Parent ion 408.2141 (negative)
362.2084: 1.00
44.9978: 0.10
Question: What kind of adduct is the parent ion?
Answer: [M+HCOO]-
Question: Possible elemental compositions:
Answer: C19H29N3O4 (+0.2 ppm), C14H30ClN7O2 (+2.6 ppm), C16H30FN3O5 (-2.9 ppm), C20H25N7 (-3.4 ppm), C22H28F3N (-4.1 ppm); 15 CHNOPSFCl formulas within 5 ppm
Question: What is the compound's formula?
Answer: C19H29N3O4
Question: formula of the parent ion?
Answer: C20H30N3O6-
Question: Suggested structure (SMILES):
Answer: CC(NC(=O)c1ccoc1)C(=O)NCC1(N2CCOCC2)CCCCC1
Question: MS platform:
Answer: Orbitrap ID-X
Question: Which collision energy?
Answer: NCE 15%
